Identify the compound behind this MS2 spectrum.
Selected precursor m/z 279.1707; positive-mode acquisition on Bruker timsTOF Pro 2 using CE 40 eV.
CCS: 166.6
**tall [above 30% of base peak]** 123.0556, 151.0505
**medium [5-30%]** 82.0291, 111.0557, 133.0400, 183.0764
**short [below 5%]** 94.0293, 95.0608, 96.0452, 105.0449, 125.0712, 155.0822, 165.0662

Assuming [M+H]+, subtracting the adduct gives 279.1707 - 1.0073 = 278.1634 Da for the neutral.
With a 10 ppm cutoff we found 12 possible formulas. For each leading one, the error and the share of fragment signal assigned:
C8H22N8OS -1.1 ppm, 13%
C15H22N2O3 +1.4 ppm, 100%
C13H24F2N2S +2.1 ppm, 4%
C9H23N6O2P +5.1 ppm, 15%
C8H19FN8O2 +6.9 ppm, 13%
Of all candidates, C15H22N2O3 explains the product ions best (+1.4 ppm, RDBE 6).
Taking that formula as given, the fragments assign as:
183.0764 C8H11N2O3+, loss of C7H12
151.0505 C7H7N2O2+, loss of C8H16O
133.0400 C7H5N2O+, loss of C8H18O2
125.0712 C6H9N2O+, loss of C9H14O2
123.0556 C6H7N2O+, loss of C9H16O2
111.0557 C5H7N2O+, loss of C10H16O2
Candidate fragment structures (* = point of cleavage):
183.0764 *Oc1cccnc1NC(=O)COC
133.0400 *CC(=O)Nc1ncccc1*
125.0712 *COc1cccnc1N*
123.0556 *COc1cccnc1N*
Result: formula C15H22N2O3, SMILES COCC(=O)Nc1ncccc1OCC1CCCCC1
